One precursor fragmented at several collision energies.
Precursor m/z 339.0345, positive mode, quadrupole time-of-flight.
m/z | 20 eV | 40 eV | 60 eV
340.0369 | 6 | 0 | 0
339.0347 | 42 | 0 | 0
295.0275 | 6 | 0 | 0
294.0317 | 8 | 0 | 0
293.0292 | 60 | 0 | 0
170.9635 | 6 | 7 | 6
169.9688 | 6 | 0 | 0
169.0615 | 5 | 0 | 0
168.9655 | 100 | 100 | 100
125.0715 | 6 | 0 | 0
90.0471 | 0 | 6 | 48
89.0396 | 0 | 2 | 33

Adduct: [M+H]+. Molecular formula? C14H15BrN2O3. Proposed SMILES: Cc1conc1CN(CC(=O)O)Cc1cccc(Br)c1. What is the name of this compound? 2-{[(3-bromophenyl)methyl][(4-methyl-1,2-oxazol-3-yl)methyl]amino}acetic acid.
